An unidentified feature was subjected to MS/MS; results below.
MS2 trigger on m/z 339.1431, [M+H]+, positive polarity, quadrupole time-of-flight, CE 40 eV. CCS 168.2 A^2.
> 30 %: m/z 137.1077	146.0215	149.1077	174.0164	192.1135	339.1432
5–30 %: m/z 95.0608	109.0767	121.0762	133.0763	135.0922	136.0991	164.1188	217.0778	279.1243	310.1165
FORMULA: C16H17F3N4O
SMILES: Cn1ccnc1C1CCCN(C(=O)c2ncccc2C(F)(F)F)C1
